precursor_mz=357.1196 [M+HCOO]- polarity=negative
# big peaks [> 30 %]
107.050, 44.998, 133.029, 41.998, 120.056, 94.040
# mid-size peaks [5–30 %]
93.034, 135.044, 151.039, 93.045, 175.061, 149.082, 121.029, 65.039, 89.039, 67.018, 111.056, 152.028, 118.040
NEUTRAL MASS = 312.1222
FORMULA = C16H16N4O3
GROUPS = amide; benzene ring; pyrimidine
SMILES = O=C(Cc1ccc2c(c1)OCO2)N1CC(Nc2ccncn2)C1
INSTRUMENT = Orbitrap ID-X
COLLISION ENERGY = NCE 60
